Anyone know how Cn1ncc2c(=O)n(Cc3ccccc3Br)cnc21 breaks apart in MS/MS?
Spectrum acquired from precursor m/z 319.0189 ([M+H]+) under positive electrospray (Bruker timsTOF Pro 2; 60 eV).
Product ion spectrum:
Dominant, > 30 %	89.0389,90.0466,168.9654
CCS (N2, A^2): 158.1
